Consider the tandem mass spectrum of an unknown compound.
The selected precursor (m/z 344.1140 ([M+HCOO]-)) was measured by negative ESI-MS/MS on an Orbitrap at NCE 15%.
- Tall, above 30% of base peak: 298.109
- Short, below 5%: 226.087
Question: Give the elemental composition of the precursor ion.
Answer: C18H18NO6-
Question: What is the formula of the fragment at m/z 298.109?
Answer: C17H16NO4-
Question: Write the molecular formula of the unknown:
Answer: C17H17NO4
Question: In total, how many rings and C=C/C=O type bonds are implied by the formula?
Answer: 10
Question: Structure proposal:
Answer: CCOc1ccc(C(=O)NCc2cccc(C(=O)O)c2)cc1
